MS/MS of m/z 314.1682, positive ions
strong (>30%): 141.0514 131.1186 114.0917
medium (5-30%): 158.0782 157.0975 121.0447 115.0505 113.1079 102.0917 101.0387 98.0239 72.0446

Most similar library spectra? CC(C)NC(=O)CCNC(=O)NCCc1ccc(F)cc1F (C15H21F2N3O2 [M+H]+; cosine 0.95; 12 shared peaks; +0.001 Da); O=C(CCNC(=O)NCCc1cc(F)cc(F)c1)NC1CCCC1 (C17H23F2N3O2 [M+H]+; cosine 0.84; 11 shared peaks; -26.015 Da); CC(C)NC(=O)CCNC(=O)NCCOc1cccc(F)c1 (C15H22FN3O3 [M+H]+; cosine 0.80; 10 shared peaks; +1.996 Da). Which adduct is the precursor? [M+H]+. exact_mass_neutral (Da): 313.1602. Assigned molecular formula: C15H21F2N3O2. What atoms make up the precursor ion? C15H22F2N3O2+. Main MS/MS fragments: 158.0782 C8H10F2N+, 157.0975 C7H13N2O2+, 141.0514 C8H7F2+, 131.1186 C6H15N2O+, 115.0505 C4H7N2O2+, 114.0917 C6H12NO+, 98.0239 C4H4NO2+, 72.0446 C3H6NO+. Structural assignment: CC(C)NC(=O)CCNC(=O)NCCc1cccc(F)c1F. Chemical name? 3-({[2-(2,3-difluorophenyl)ethyl]carbamoyl}amino)-N-(propan-2-yl)propanamide. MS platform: Bruker timsTOF Pro 2. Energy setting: 40 eV. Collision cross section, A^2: 171.2.
